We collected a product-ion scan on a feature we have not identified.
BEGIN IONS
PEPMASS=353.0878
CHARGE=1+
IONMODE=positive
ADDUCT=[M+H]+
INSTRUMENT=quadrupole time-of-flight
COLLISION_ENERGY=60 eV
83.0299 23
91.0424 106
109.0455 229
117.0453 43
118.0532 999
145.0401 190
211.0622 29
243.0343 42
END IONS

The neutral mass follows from [M+H]+ as 353.0878 - 1.0073 = 352.0805 Da.
125 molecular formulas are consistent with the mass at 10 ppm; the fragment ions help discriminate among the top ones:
C15H14F2N4O2S -0.1 ppm, 100%
C13H8F4N8 -0.8 ppm, 100%
C12H12F4N4O4 +3.0 ppm, 100%
C18H13FN4OS +3.2 ppm, 100%
Fragments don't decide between C18H13FN4OS and C13H8F4N8 here. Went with C18H13FN4OS (+3.2 ppm, RDBE 14).
MS2 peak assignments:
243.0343 C11H7N4OS+, loss of C7H7F
145.0401 C8H5N2O+, loss of C10H9FN2S
109.0455 C7H6F+, loss of C11H8N4OS; fluorobenzyl
Give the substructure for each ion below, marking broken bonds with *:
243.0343 *n1ccsc1=NC(=O)c1c[nH]c2ncccc12
145.0401 *C(=O)c1c[nH]c2ncccc12
109.0455 *Cc1ccccc1F
Best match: N-{3-[(2-fluorophenyl)methyl]-2,3-dihydro-1,3-thiazol-2-ylidene}-1H-pyrrolo[2,3-b]pyridine-3-carboxamide (C18H13FN4OS), SMILES O=C(N=c1sccn1Cc1ccccc1F)c1c[nH]c2ncccc12
